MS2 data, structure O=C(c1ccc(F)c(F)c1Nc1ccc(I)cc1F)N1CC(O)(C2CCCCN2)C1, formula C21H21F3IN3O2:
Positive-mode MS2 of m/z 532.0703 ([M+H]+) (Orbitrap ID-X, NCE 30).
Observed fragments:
[56.049 31];[84.080 999];[95.085 62];[110.096 68];[112.112 121];[122.096 169];[126.091 33];[137.107 35];[139.123 108];[140.107 206];[157.133 64];[249.040 946]
